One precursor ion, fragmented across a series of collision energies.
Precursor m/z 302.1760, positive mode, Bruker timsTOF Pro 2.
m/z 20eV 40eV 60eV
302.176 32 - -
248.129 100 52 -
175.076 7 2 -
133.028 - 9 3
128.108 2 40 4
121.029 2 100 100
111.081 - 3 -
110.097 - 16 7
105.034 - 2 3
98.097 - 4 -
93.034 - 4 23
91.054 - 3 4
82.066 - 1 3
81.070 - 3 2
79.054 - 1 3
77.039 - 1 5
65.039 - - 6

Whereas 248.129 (C14H18NO3+) is the most intense fragment under gentle conditions, 121.029 (C7H5O2+) prevails under harsh ones.
Question: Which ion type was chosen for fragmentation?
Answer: [M+H]+
Question: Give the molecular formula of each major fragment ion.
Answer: 248.129 C14H18NO3+; 128.108 C7H14NO+; 121.029 C7H5O2+; 110.097 C7H12N+; 93.034 C6H5O+
Question: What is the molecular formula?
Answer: C18H23NO3
Question: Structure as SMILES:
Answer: C1OCCC12CCN(C(=O)c1ccccc1OCC1CC1)C2
Question: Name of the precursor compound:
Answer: 7-[2-(cyclopropylmethoxy)benzoyl]-2-oxa-7-azaspiro[4.4]nonane
